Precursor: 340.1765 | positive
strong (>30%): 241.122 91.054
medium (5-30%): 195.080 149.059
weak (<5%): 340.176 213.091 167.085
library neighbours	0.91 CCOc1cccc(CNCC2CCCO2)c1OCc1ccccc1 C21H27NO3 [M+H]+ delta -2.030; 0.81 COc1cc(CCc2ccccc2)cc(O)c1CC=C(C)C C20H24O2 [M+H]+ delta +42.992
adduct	[M+H]+
formula	C18H21N5O2
smiles	CCOc1cc(CNc2nnnn2C)ccc1OCc1ccccc1
instrument	Orbitrap ID-X
collision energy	15% (normalized)
